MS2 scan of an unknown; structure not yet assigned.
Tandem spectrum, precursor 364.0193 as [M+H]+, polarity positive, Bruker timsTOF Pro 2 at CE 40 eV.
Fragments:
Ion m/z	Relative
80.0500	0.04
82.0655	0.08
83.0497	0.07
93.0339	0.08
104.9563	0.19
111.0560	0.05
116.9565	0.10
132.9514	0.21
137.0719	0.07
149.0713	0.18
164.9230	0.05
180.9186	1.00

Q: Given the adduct [M+H]+, what is the neutral mass? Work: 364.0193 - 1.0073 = 363.0120 Da.
Accurate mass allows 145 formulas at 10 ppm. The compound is C12H14ClN3O4S2 (+1.6 ppm, 7 rings plus double bonds).
Working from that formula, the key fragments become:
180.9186 C4H2ClO2S2+, loss of C8H13N3O2
164.9230 C4H2ClOS2+, loss of C8H13N3O3
149.0713 C8H9N2O+, loss of C4H6ClNO3S2
116.9565 C4H2ClS+, loss of C8H13N3O4S
111.0560 C5H7N2O+, loss of C7H8ClNO3S2
83.0497 C5H7O+, loss of C7H8ClN3O3S2
82.0655 C5H8N+, loss of C7H7ClN2O4S2
80.0500 C5H6N+, loss of C7H9ClN2O4S2
Hit: 5-chloro-N-{[(2R,5S)-5-(3-methyl-1,2,4-oxadiazol-5-yl)oxolan-2-yl]methyl}thiophene-2-sulfonamide, C12H14ClN3O4S2, Cc1noc(C2CCC(CNS(=O)(=O)c3ccc(Cl)s3)O2)n1
